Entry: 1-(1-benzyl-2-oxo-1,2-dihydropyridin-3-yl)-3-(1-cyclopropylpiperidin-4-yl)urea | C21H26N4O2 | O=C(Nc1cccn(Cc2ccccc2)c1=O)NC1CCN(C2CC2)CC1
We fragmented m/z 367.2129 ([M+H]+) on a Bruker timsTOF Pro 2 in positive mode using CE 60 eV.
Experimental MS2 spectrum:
STRONG (30-100%): 91.0548 [C7H7+]
MEDIUM (5-30%): 124.1130 [C8H14N+]
WEAK (0-5%): 65.0392 [C5H5+] 82.0654 [C5H8N+] 125.0715 [C6H9N2O+] 167.1185 [C9H15N2O+]
